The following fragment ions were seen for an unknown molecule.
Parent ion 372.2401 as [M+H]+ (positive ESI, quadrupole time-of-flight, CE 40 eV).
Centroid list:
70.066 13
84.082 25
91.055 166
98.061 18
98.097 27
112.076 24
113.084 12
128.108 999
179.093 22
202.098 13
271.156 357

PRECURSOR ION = C20H30N5O2+
DIAGNOSTIC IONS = 91.055 = benzyl/tropylium
FORMULA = C20H29N5O2
GROUPS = tertiary amine, benzene ring, morpholine
SMILES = c1cccc(Cn2cnc(C3COCCN3CCN3CCOC(C)C3)n2)c1
